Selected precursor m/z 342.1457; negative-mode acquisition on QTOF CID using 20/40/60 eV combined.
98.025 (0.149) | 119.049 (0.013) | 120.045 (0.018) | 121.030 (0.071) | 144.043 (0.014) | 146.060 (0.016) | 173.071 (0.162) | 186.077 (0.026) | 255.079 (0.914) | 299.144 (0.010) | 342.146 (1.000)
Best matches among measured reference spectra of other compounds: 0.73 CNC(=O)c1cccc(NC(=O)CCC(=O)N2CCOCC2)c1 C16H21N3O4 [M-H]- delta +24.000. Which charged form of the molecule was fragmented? [M-H]-. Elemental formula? C18H21N3O4. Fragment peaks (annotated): 255.079 C14H11N2O3-, 173.071 C10H9N2O-, 121.030 C7H5O2-, 98.025 C4H4NO2-. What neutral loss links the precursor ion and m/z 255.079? C4H9NO. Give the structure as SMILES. COCCN1CC(C(=O)NCc2coc(-c3ccccc3)n2)CC1=O. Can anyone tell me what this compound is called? 1-(2-methoxyethyl)-5-oxo-N-[(2-phenyl-1,3-oxazol-4-yl)methyl]pyrrolidine-3-carboxamide.
